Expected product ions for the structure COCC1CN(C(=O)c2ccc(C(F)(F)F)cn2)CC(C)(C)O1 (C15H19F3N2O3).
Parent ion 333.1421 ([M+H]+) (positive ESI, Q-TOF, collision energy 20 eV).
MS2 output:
strong (>30%): 261.085 [C11H12F3N2O2+] 315.132 [C15H18F3N2O2+] 333.143 [C15H20F3N2O3+]
medium (5-30%): 71.050 [C4H7O+] 84.082 [C5H10N+] 142.123 [C8H16NO+] 203.043 [C8H6F3N2O+] 229.059 [C10H8F3N2O+] 257.091 301.117 [C14H16F3N2O2+]
weak (<5%): 110.097 [C7H12N+] 174.017 [C7H3F3NO+] 283.106 [C14H14F3N2O+]
